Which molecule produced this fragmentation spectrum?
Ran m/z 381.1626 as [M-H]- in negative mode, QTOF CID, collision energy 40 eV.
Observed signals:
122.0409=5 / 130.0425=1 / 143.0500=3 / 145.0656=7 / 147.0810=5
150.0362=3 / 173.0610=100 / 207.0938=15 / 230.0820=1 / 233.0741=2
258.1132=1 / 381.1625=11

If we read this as [M-H]-, the neutral should be 381.1626 + 1.0073 = 382.1699 Da.
Formula: C22H23FN2O3, +1.6 ppm, RDBE 12 (one of 89 candidates at 10 ppm).
My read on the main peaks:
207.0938 C11H12FN2O-, loss of C11H10O2
173.0610 C11H9O2-, loss of C11H13FN2O
147.0810 C10H11O-, loss of C12H11FN2O2
145.0656 C10H9O-, loss of C12H13FN2O2
122.0409 C7H5FN-, loss of C15H17NO3
Possible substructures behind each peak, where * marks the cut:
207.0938 *N1CCN(Cc2cccc(F)c2)C(=O)C1
173.0610 *C(=O)C1CCCc2c(O)cccc21
147.0810 *C1CCCc2c(O)cccc21
145.0656 *C1CCCc2c(O)cccc21
Compound: O=C1CN(C(=O)C2CCCc3c(O)cccc32)CCN1Cc1cccc(F)c1; Formula: C22H23FN2O3
